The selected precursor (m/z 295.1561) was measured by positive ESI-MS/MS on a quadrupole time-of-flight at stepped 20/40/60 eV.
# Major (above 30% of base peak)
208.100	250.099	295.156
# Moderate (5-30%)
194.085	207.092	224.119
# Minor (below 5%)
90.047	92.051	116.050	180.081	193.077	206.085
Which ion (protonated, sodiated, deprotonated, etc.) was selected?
[M+H]+
Which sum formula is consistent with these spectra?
C17H18N4O
Suggested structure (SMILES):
CCNC(=O)NCc1ccc(-n2cnc3ccccc32)cc1
